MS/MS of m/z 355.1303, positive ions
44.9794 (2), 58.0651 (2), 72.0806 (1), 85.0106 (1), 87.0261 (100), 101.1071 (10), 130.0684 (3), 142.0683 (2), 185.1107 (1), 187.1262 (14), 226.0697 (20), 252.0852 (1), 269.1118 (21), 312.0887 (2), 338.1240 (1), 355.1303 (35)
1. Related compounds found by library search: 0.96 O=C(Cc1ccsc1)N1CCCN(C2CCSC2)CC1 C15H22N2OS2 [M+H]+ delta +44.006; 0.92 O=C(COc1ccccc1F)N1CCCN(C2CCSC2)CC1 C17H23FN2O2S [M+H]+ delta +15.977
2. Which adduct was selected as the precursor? [M+H]+
3. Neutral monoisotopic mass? 354.1236
4. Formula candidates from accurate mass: C17H23FN2OS2 (-1.6 ppm), C12H18N8O3S (+2.2 ppm), C9H17ClF2N10O (-3.7 ppm); 48 CHNOPSFCl formulas within 5 ppm
5. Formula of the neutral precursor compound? C17H23FN2OS2
6. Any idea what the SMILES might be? O=C(CSc1ccc(F)cc1)N1CCCN(C2CCSC2)CC1
7. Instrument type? Orbitrap ID-X
8. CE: NCE 30%
